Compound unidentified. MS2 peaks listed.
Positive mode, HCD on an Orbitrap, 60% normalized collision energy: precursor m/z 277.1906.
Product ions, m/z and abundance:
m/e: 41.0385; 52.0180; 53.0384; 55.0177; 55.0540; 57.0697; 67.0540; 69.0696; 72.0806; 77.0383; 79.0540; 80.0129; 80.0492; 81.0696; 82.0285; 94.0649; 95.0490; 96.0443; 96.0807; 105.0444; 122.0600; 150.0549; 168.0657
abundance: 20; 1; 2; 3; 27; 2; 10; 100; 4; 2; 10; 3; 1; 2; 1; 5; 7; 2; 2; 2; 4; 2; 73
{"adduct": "[M+H]+", "formula": "C16H24N2O2", "smiles": "C1CCCC(C)C1CNC(=O)c1noc2c1CCCC2"}
